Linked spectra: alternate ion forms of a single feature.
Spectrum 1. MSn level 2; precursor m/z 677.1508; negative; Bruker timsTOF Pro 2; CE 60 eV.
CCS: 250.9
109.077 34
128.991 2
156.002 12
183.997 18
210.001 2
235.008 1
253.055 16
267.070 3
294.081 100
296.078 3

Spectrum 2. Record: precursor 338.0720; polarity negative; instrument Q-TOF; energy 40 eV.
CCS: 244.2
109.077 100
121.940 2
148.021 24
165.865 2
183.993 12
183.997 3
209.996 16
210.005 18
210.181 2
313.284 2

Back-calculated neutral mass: 339.0790 from 677.1508 as [2M-H]-, 339.0793 from 338.0720 as [M-H]-.
FORMULA: C15H15ClFN3O3
FRAGMENTS: from the [M-H]- precursor, 209.996 C9H5ClNO3-; 183.997 C8H4ClFNO-; 148.021 C8H3FNO-; 109.077 C6H9N2-
NAME: 2-(4-chloro-3-fluorophenyl)-2-[(1-propyl-1H-pyrazol-4-yl)formamido]acetic acid
SMILES: CCCn1cc(C(=O)NC(C(=O)O)c2ccc(Cl)c(F)c2)cn1
